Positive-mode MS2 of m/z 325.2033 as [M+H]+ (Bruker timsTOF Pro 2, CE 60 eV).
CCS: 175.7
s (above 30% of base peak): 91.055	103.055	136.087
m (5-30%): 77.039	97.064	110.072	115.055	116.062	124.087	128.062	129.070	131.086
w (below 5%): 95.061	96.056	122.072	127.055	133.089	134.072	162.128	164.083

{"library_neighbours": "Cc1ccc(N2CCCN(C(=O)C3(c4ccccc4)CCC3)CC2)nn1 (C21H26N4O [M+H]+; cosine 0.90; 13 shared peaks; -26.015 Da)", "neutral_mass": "324.1950", "formula": "C19H24N4O", "precursor_ion": "C19H25N4O+", "diagnostic_ions": "77.039 = phenyl", "smiles": "Cc1nnc2n1CC(C(=O)N(C)CC1(c3ccccc3)CC1)CC2"}
